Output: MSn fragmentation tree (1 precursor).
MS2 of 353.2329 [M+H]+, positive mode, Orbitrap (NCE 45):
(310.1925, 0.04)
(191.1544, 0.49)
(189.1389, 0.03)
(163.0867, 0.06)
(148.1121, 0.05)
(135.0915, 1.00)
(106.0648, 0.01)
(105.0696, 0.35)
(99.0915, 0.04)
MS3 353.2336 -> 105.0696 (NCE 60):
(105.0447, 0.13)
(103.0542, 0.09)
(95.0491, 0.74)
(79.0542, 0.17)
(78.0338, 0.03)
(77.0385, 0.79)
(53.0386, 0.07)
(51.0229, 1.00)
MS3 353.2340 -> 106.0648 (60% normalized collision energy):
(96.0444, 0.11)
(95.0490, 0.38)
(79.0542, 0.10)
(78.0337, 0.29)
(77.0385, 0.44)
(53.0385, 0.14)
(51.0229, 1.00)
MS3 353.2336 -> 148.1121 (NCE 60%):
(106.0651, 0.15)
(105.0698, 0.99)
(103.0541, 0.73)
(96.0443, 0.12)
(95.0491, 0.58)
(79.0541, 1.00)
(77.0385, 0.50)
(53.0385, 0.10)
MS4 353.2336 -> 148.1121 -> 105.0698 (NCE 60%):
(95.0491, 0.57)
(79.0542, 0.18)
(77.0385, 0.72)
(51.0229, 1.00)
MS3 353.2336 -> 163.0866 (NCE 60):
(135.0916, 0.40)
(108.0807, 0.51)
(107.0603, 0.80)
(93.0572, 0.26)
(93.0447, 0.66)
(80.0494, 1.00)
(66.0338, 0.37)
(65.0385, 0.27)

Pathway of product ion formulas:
C21H29N4O+ -(C13H20N4O)-> C8H9+
C21H29N4O+ -(C14H21N3O)-> C7H8N+
C21H29N4O+ -(C11H15N3O)-> C10H14N+ -(C2H5N)-> C8H9+
C21H29N4O+ -(C12H18N2)-> C9H11N2O+
FORMULA	C21H28N4O
SMILES	O=C(Cc1cnn2c1CCCC2)N1CCN(CCc2ccccc2)CC1
